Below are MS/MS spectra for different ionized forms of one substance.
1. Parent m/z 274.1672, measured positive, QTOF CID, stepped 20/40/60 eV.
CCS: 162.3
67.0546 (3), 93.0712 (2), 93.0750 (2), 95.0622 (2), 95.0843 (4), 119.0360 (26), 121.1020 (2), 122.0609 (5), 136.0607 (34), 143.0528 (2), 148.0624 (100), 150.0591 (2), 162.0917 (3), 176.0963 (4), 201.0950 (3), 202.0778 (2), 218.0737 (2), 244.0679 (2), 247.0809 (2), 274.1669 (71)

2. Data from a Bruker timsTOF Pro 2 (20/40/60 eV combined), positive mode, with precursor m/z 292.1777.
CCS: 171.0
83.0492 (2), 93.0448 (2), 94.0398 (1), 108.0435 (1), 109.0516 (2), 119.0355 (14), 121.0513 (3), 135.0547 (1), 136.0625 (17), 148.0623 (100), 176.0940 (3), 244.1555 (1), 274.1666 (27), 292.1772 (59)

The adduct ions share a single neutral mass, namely 291.1705 from 274.1672 as [M+H-H2O]+; 291.1704 from 292.1777 as [M+H]+.
Question: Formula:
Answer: C14H21N5O2
Question: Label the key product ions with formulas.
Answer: from the [M+H-H2O]+ precursor, 148.0624 C6H6N5+; 136.0607 C5H6N5+; 119.0360 C5H3N4+; 95.0843 C7H11+; 67.0546 C5H7+
Question: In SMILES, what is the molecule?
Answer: C1COCCC1(O)C(C)(C)CNc1ncnc2[nH]ncc12
Question: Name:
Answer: 4-[2-methyl-1-({1H-pyrazolo[3,4-d]pyrimidin-4-yl}amino)propan-2-yl]oxan-4-ol
